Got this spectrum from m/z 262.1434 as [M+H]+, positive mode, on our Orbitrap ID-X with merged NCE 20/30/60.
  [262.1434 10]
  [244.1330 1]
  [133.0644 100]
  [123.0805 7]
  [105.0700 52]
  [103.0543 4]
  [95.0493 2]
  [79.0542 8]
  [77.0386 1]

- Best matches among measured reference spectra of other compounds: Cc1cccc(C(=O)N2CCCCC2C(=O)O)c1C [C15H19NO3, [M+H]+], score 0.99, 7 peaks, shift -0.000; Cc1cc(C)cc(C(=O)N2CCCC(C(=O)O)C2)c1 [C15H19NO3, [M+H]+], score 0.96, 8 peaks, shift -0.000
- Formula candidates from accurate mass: C15H19NO3 (-1.4 ppm), C10H20ClN5O (+1.9 ppm), C10H19F4NO2 (+3.6 ppm), C8H19N7OS (-4.0 ppm), C8H16FN7O2 (+4.5 ppm); 7 CHNOPSFCl formulas within 5 ppm
- Chemical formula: C15H19NO3
- Resolved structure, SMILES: O=C(O)C1CCCN(C(=O)c2c(C)cccc2C)C1
